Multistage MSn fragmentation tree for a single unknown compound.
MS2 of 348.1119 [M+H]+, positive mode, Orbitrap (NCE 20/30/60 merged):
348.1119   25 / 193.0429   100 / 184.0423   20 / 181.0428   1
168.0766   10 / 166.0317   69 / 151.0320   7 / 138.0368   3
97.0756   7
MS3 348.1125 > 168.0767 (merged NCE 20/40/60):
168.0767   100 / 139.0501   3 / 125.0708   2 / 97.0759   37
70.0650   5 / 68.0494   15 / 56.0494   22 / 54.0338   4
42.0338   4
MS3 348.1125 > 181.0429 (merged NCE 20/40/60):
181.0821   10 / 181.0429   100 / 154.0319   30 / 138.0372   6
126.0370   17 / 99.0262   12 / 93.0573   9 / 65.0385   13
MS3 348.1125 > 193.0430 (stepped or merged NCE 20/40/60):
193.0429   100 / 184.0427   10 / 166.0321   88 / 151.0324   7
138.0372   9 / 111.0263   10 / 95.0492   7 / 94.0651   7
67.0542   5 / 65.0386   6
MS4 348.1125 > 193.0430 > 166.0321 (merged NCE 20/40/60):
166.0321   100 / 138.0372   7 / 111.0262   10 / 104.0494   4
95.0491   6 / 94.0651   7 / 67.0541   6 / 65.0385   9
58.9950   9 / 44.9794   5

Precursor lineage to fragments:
C15H18N5O3S+ -(C8H8N2OS)-> C7H10N3O2+
C15H18N5O3S+ -(C7H9N3O2)-> C8H9N2OS+
C15H18N5O3S+ -(C6H9N3O2)-> C9H9N2OS+ -(CHN)-> C8H8NOS+
1. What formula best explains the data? C15H17N5O3S
2. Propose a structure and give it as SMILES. Cc1sc2nc(CN3CCN4C(=O)NC(=O)C4C3)[nH]c(=O)c2c1C
